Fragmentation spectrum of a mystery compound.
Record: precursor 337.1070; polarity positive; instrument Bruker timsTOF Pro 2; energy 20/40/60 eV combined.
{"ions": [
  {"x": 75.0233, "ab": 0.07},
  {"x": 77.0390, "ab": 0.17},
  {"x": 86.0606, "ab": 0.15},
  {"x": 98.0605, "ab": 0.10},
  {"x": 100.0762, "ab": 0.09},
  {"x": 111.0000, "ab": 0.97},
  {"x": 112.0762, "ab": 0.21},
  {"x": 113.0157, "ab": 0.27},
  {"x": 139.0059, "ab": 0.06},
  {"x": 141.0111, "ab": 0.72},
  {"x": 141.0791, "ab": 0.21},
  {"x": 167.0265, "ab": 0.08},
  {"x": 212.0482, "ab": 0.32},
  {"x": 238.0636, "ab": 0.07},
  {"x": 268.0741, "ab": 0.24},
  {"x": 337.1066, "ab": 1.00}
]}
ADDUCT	[M+H]+
NEUTRAL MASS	336.0989
FRAGMENTS	212.0482 C10H11ClNO2+; 141.0111 C7H6ClO+; 111.0000 C6H4Cl+
FORMULA	C15H17ClN4O3
NAME	2-(4-chlorophenoxy)-1-{2-[(1H-1,2,3-triazol-1-yl)methyl]morpholin-4-yl}ethan-1-one
SMILES	c1(OCC(=O)N2CCOC(Cn3ccnn3)C2)ccc(Cl)cc1
